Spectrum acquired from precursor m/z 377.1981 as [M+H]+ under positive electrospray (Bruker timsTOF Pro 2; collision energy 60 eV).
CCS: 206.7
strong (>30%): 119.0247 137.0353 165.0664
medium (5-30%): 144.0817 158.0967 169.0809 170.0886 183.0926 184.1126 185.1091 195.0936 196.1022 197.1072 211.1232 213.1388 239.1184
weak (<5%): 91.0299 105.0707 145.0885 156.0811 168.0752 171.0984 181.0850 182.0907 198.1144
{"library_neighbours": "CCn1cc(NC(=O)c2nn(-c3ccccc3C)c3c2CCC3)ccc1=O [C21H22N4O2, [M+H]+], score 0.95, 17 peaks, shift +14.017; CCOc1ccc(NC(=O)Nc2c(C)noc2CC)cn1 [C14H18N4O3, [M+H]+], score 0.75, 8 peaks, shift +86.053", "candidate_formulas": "C18H33Cl2F3 (-0.8 ppm), C22H24N4O2 (+2.4 ppm), C12H28N10S2 (-8.4 ppm), C15H29N4O5P (+8.7 ppm), C22H29FO2S (+9.6 ppm); 69 CHNOPSFCl formulas within 10 ppm", "formula": "C22H24N4O2", "fragments": "239.1184 C15H15N2O+; 213.1388 C14H17N2+; 211.1232 C14H15N2+; 197.1072 C13H13N2+; 185.1091 C12H13N2+; 165.0664 C8H9N2O2+; 137.0353 C6H5N2O2+; 119.0247 C6H3N2O+", "groups": "amide; benzene ring; pyridine; pyrazole", "smiles": "c1(=O)ccc(NC(=O)c2nn(-c3ccc(C)cc3C)c3c2CCC3)cn1CC"}
